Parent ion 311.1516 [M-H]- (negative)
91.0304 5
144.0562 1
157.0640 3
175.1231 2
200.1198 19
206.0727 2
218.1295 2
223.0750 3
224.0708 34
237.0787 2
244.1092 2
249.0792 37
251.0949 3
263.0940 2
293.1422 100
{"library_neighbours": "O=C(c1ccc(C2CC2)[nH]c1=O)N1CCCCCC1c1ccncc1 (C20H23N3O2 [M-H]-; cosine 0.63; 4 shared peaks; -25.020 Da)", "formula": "C17H20N4O2", "fragments": "293.1422 C17H17N4O-, 251.0949 C14H11N4O-, 249.0792 C14H9N4O-, 200.1198 C12H14N3-, 91.0304 C5H3N2-", "smiles": "NC(=O)c1ccc(NC(=O)c2ccc[nH]2)cc1N1CCCCC1", "instrument": "Bruker timsTOF Pro 2", "collision_energy": "40 eV", "ccs": "181.8"}
